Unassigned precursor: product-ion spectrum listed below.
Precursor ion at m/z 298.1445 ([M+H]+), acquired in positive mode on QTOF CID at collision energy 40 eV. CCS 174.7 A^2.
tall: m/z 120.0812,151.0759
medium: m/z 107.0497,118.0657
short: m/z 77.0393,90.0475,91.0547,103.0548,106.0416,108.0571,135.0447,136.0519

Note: [M+H]+ assumed; M = 298.1445 - 1.0073 = 297.1372 Da.
Mass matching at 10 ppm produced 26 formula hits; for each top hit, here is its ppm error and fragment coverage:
C15H20FNO4 -1.4 ppm, 100%
C18H19NO3 +2.5 ppm, 99%
C12H20N5O2P +5.9 ppm, 100%
C11H16FN7O2 +7.6 ppm, 100%
Parsimony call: C18H19NO3 (+2.5 ppm, RDBE 10) beats C15H20FNO4, which covers the fragments equally but needs more heteroatom kinds.
Observed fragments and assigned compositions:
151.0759 C9H11O2+, loss of C9H9NO
135.0447 C8H7O2+, loss of C10H13NO
120.0812 C8H10N+, loss of C10H10O3
118.0657 C8H8N+, loss of C10H12O3
108.0571 C7H8O+, loss of C11H12NO2
107.0497 C7H7O+, loss of C11H13NO2; hydroxybenzyl
91.0547 C7H7+, loss of C11H13NO3; benzyl/tropylium
Matched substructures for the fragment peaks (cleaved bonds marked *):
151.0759 *Cc1ccc(OC)c(OC)c1
135.0447 *c1ccc(OC)c(OC)c1
120.0812 *N1CCc2ccccc21
118.0657 *N1CCc2ccccc21
The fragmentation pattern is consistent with COc1ccc(CC(=O)N2CCc3ccccc32)cc1OC, formula C18H19NO3.
